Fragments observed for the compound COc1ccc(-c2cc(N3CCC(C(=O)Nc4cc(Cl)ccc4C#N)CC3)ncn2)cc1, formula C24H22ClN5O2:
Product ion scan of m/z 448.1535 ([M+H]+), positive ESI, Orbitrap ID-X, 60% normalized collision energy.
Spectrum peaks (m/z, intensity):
(82.065,9),(186.079,8),(186.103,7),(198.103,15),(199.074,8),(202.098,11),(214.098,100),(215.105,11),(226.098,8),(226.134,8),(240.113,27),(253.121,12),(268.145,31),(296.140,8),(405.136,8),(448.154,7)
